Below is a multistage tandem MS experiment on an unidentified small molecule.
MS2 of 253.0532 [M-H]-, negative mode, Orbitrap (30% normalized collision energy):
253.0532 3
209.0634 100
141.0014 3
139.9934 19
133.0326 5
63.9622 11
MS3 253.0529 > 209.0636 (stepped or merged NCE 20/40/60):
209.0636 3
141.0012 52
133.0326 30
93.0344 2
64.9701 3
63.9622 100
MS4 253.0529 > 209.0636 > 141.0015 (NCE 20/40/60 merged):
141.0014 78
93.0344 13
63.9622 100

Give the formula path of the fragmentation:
C12H13O4S- -(CO2)-> C11H13O2S- -(C5H8)-> C6H5O2S-
FORMULA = C12H14O4S
SMILES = C1CCCC1S(=O)(=O)c1ccc(C(=O)O)cc1
